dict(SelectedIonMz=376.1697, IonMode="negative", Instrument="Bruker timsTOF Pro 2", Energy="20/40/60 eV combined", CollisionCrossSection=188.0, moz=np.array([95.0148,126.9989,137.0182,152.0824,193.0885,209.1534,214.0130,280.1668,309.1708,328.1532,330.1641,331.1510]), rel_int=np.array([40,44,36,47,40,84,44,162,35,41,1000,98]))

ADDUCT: [M+HCOO]-
NEUTRAL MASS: 331.1707
FRAGMENTS: 330.1641 C15H22F2N3O3-, 280.1668 C14H22N3O3-, 152.0824 C7H10N3O-
NEUTRAL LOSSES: CH2O2 (formic acid from the adduct) to 330.1641
FORMULA: C15H23F2N3O3
SMILES: Cn1nc(C(=O)NC(C)(CO)C2CCCCC2)cc1OC(F)F
